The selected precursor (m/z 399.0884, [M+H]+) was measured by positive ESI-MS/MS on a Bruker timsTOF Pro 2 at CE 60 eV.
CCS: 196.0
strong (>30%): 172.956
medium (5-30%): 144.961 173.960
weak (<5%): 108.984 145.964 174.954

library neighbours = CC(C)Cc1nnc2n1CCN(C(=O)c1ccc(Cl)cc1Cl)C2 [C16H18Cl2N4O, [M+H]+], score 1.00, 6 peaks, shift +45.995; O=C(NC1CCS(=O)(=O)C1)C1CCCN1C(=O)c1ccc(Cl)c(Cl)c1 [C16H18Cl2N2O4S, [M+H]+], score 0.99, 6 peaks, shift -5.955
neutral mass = 398.0800
formula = C18H20Cl2N2O4
fragments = 172.956 C7H3Cl2O+; 144.961 C6H3Cl2+
name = (1R,3S)-3-[1-(3,5-dichlorobenzoyl)pyrrolidine-2-amido]cyclopentane-1-carboxylic acid
smiles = O=C(O)C1CCC(NC(=O)C2CCCN2C(=O)c2cc(Cl)cc(Cl)c2)C1
